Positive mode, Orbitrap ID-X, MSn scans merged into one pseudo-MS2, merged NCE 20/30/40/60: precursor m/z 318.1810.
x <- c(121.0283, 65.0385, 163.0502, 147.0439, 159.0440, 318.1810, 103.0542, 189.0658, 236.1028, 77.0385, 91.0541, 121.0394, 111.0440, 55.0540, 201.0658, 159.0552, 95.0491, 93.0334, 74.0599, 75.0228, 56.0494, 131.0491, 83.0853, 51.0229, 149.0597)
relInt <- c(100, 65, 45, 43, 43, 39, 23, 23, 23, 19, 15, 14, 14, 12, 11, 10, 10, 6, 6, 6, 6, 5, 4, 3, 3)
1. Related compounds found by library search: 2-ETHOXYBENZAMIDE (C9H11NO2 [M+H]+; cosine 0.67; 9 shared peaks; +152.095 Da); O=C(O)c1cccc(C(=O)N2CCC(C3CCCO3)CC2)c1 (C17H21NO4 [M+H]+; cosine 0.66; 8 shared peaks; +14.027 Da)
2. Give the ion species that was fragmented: [M+H]+
3. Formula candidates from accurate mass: C17H23N3O3 (-0.7 ppm), C9H25ClFN7O2 (-1.6 ppm), C10H23N9OS (-2.8 ppm), C10H20FN9O2 (+4.2 ppm); 14 CHNOPSFCl formulas within 5 ppm
4. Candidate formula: C17H23N3O3
5. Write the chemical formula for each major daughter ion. 163.0502 C8H7N2O2+, 147.0439 C9H7O2+, 65.0385 C5H5+
6. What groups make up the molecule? alcohol; secondary amine; benzene ring
7. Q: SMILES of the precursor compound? OC(CNC1CCCCC1)COc1ccc(-c2nnco2)cc1
